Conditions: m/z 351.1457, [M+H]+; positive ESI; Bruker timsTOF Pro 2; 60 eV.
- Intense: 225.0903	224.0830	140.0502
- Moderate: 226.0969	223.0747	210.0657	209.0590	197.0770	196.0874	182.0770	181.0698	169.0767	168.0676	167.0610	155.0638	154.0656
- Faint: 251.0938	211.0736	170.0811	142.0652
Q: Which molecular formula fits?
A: C19H18N4O3
Q: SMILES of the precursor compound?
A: Cn1c(=O)[nH]c2ncc(-c3cccc(C(=O)NC4C5COCC54)c3)cc21
Q: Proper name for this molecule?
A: 3-{1-methyl-2-oxo-1H,2H,3H-imidazo[4,5-b]pyridin-6-yl}-N-[(1R,5S,6R)-3-oxabicyclo[3.1.0]hexan-6-yl]benzamide
